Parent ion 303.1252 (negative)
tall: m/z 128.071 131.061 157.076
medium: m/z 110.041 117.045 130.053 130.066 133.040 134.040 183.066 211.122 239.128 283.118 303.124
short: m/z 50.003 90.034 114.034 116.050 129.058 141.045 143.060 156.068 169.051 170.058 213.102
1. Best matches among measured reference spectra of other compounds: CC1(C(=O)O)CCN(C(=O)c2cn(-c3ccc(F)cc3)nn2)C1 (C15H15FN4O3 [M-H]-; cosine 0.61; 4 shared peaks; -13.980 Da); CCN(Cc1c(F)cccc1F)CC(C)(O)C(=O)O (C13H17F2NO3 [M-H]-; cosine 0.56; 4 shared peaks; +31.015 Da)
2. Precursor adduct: [M-H]-
3. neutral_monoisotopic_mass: 304.1336
4. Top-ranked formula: C15H17FN4O2
5. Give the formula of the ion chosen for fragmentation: C15H16FN4O2-
6. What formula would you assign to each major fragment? 283.118 C15H15N4O2-, 239.128 C14H15N4-, 183.066 C10H7N4-, 143.060 C9H7N2-, 141.045 C9H5N2-, 128.071 C6H10NO2-, 90.034 C6H4N-
7. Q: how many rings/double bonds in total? 9
8. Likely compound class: Triazoles
9. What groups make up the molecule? carboxylic acid, tertiary amine, benzene ring, piperidine, aryl fluoride
10. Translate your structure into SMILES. C(=O)(O)C1CCN(Cc2cnnn2-c2ccccc2F)CC1
11. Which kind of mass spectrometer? Orbitrap ID-X, MSn scans merged into one pseudo-MS2
12. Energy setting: stepped or merged NCE 20/30/40/60
